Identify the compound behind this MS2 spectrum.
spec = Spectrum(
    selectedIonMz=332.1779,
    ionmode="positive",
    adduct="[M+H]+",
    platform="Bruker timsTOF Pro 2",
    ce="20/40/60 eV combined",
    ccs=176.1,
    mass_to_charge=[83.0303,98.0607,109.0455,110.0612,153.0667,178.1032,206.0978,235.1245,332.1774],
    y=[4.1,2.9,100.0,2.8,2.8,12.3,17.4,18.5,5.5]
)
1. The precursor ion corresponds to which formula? C18H23FN3O2+
2. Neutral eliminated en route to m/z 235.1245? C5H7NO
3. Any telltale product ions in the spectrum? 109.0455 = fluorobenzyl
4. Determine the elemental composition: C18H22FN3O2
5. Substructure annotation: urea; benzene ring; aryl fluoride
6. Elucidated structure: Cc1noc(C)c1CNC(=O)N(Cc1ccccc1F)C1CCC1
